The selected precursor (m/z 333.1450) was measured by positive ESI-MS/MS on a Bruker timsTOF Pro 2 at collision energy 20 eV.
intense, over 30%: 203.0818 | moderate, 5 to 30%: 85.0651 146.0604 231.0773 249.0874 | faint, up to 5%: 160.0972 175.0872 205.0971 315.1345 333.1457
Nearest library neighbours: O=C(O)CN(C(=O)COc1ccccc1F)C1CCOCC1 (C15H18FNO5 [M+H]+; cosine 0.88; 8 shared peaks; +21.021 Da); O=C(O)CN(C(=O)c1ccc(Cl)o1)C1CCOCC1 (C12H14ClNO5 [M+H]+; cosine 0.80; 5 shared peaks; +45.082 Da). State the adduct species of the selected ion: [M+H]+. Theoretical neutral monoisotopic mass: 332.1372. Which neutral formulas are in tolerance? C8H22F2N8S2 (+0.1 ppm), C17H20N2O5 (+1.5 ppm), C18H16N6O (-2.5 ppm), C10H25FN4O3S2 (+7.6 ppm), C13H16N8O3 (+9.6 ppm); 60 CHNOPSFCl formulas within 10 ppm. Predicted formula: C17H20N2O5. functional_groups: carboxylic acid, amide, nitrile, benzene ring. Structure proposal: CC(Oc1ccccc1C#N)C(=O)N(CC(=O)O)C1CCOCC1.
